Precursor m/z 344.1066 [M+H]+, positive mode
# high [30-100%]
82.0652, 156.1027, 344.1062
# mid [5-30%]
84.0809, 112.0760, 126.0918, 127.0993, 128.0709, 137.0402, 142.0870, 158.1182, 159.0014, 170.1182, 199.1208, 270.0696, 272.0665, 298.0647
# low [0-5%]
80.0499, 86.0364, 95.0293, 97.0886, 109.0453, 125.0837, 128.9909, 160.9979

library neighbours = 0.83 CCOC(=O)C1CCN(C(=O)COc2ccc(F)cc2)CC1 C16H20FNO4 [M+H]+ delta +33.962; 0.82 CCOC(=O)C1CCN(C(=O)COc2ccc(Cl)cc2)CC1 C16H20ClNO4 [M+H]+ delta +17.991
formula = C16H19ClFNO4
fragments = 270.0696 C13H14ClFNO2+; 156.1027 C8H14NO2+; 82.0652 C5H8N+
diagnostic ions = 84.0809 = tetrahydropyridinium (piperidine type)
smiles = O=C(OCC)C1CCN(C(=O)COc2ccc(F)cc2Cl)CC1
instrument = Bruker timsTOF Pro 2
collision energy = 20/40/60 eV combined
ccs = 178.7
